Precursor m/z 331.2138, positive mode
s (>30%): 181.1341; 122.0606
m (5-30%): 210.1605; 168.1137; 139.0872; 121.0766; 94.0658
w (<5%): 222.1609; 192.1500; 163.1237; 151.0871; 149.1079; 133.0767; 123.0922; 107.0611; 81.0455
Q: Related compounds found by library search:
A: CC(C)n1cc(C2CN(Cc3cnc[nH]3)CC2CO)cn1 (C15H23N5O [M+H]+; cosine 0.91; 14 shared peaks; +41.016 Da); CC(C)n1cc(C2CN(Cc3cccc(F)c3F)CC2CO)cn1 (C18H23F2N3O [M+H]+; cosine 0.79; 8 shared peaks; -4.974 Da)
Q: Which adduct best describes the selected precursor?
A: [M+H]+
Q: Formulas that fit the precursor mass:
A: C13H29F3N4S (+0.1 ppm), C9H28FN8O2P (+2.5 ppm), C18H26N4O2 (+2.9 ppm), C11H23FN10O (+7.5 ppm), C23H26N2 (-9.3 ppm); 19 CHNOPSFCl formulas within 10 ppm
Q: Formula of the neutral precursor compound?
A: C18H26N4O2
Q: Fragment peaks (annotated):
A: 210.1605 C11H20N3O+, 181.1341 C10H17N2O+, 168.1137 C8H14N3O+, 139.0872 C7H11N2O+, 133.0767 C8H9N2+, 122.0606 C7H8NO+, 121.0766 C7H9N2+, 94.0658 C6H8N+
Q: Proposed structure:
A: C(O)C1CN(Cc2nc(C)ccc2O)CC1c1cnn(C(C)C)c1
Q: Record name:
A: 2-{[(3S,4R)-3-(hydroxymethyl)-4-[1-(propan-2-yl)-1H-pyrazol-4-yl]pyrrolidin-1-yl]methyl}-6-methylpyridin-3-ol
Q: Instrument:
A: Bruker timsTOF Pro 2
Q: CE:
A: 40 eV
Q: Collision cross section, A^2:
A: 187.4
